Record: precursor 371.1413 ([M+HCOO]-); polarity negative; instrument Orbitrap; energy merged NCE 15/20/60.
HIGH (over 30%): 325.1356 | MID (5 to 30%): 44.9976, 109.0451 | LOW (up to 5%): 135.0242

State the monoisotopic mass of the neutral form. 326.1431
Formula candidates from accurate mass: C13H27ClN2O3S (0.0 ppm), C19H19FN2O2 (+0.1 ppm), C16H23ClF4 (+2.0 ppm), C22H18N2O (+3.6 ppm), C15H28Cl2O3 (+4.7 ppm); 23 CHNOPSFCl formulas within 5 ppm
Elemental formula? C19H19FN2O2
Which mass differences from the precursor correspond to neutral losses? CH2O2 (formic acid from the adduct) to 325.1356
Annotation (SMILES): O=C(Cc1ccc(F)cc1)Nc1ccc(N2CCCCC2=O)cc1
